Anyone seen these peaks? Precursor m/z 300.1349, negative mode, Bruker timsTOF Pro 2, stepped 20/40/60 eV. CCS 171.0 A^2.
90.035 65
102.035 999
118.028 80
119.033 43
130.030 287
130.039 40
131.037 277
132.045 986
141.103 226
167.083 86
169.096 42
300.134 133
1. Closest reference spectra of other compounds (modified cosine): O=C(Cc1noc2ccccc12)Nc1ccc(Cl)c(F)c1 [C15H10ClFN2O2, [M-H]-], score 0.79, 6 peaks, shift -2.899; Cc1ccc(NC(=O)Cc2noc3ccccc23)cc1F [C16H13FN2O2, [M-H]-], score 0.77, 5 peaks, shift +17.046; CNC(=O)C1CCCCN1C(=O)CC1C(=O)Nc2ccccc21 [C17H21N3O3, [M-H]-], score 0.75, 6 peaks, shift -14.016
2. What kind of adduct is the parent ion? [M-H]-
3. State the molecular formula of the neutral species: C16H19N3O3
4. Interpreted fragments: 132.045 C8H6NO-, 130.030 C8H4NO-, 102.035 C7H4N-
5. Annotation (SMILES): C1C(C(N)=O)CCC(C)N1C(=O)COc1ccc(C#N)cc1
